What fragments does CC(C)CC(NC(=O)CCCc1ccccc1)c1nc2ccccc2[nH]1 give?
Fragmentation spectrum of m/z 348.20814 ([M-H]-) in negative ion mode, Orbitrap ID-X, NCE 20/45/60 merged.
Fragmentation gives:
41.99795	6
58.02914	18
117.04488	28
143.06043	5
144.05560	3
185.10700	13
202.13339	100
348.20597	67
